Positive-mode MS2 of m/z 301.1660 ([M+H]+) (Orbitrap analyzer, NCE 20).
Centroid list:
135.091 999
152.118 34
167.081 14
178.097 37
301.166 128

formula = C16H20N4O2
smiles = COc1cccc(NC(=O)NC2CCCc3nn(C)cc32)c1
